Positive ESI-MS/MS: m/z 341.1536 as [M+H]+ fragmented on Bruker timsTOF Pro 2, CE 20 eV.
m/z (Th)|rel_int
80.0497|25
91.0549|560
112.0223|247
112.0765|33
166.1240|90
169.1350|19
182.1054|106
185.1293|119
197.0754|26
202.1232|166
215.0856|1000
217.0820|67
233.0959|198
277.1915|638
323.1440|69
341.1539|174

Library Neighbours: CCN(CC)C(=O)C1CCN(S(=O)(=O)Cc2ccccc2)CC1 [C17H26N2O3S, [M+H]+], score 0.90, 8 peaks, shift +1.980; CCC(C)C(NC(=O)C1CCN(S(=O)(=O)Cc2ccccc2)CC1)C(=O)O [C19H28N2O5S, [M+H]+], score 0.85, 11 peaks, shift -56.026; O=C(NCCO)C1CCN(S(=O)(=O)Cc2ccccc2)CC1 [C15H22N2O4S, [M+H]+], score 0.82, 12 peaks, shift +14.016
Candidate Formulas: C16H30ClFS2 (+0.5 ppm), C13H25FN2O5S (-1.5 ppm), C16H24N2O4S (+1.9 ppm), C12H23F2N4O3P (-3.7 ppm); 59 CHNOPSFCl formulas within 10 ppm
Formula: C16H24N2O4S
Fragments: 215.0856 C9H15N2O2S+, 112.0223 C5H6NS+, 91.0549 C7H7+
Diagnostic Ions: 91.0549 = benzyl/tropylium
Smiles: O=C(NCCCO)C1CCN(S(=O)(=O)Cc2ccccc2)CC1
